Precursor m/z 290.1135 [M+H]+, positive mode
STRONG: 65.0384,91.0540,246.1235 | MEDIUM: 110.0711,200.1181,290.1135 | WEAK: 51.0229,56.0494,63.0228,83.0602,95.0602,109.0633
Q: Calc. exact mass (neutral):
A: 289.1063
Q: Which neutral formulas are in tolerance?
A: C14H15N3O4 (-0.1 ppm), C14H21ClFNS (-1.7 ppm), C11H16FN3O5 (-4.1 ppm), C15H11N7 (-4.7 ppm); 15 CHNOPSFCl formulas within 5 ppm
Q: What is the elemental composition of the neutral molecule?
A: C14H15N3O4
Q: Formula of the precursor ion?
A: C14H16N3O4+
Q: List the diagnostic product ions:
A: 110.0711 = histidine immonium; 91.0540 = benzyl/tropylium
Q: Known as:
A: Z-His-OH
Q: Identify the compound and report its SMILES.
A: O=C(NC(Cc1cnc[nH]1)C(=O)O)OCc1ccccc1
Q: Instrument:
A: Orbitrap ID-X, MSn scans merged into one pseudo-MS2
Q: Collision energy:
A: merged NCE 20/30/40/60
